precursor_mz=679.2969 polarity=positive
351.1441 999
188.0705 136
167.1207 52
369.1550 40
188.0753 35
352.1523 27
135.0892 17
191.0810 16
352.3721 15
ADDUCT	[2M+Na]+
FORMULA	C17H20N4O3
SMILES	Cc1noc(C(C)(C)NC(=O)c2ccc(N3CCCC3=O)cc2)n1
NAME	N-[2-(3-methyl-1,2,4-oxadiazol-5-yl)propan-2-yl]-4-(2-oxopyrrolidin-1-yl)benzamide
INSTRUMENT	Bruker timsTOF Pro 2
COLLISION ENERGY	60 eV
CCS	247.7
